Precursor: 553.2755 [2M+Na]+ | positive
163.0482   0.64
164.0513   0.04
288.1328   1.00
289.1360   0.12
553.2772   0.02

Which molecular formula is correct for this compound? C13H19N3O3. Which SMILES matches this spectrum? c1(C(=O)N2CCCC(C)C2C(=O)O)cc(C)n(C)n1. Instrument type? Bruker timsTOF Pro 2. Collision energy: stepped 20/40/60 eV. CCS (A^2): 229.3.
